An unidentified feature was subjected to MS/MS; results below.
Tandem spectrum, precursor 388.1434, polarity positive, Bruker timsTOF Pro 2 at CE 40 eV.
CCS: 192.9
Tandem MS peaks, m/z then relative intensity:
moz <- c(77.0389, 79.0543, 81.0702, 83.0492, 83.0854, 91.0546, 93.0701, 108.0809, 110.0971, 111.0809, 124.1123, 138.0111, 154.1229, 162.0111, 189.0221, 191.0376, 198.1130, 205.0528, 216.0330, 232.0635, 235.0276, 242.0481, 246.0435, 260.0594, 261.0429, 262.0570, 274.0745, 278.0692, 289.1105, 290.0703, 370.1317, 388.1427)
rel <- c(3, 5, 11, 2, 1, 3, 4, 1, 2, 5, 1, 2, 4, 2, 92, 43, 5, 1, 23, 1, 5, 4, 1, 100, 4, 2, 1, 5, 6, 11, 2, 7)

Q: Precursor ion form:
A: [M+H]+
Q: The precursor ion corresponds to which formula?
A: C20H23ClN3O3+
Q: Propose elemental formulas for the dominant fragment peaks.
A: 260.0594 C13H11ClN3O+; 216.0330 C11H7ClN3+; 198.1130 C10H16NO3+; 191.0376 C10H8ClN2+; 189.0221 C10H6ClN2+; 111.0809 C7H11O+; 81.0702 C6H9+; 79.0543 C6H7+
Q: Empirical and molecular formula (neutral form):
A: C20H22ClN3O3
Q: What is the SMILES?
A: O=C(c1ccnc(-c2ccc(Cl)cc2)n1)N1CCOCC2(CCOCC2)C1
